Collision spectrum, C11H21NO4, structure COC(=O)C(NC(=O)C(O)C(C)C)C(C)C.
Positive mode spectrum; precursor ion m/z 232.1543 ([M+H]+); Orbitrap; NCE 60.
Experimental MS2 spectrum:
peak_mz	Int.
55.0541	0.46
72.0805	1.00
73.0645	0.06
